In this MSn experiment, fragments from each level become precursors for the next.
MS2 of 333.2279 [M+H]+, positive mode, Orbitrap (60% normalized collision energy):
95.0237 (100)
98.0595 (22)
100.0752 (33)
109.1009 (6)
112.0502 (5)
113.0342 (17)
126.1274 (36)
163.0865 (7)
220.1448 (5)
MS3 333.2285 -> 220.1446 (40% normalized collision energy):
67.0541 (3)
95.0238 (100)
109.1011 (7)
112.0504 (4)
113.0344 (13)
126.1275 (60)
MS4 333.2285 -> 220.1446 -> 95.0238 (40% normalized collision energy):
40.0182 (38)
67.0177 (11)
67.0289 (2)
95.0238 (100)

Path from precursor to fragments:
C18H29N4O2+ -(C6H11NO)-> C12H18N3O+ -(C8H15N)-> C4H3N2O+
formula	C18H28N4O2
smiles	CC1(C)CCC(NC(=O)c2ccnn2C2CCCC2)(C(N)=O)CC1
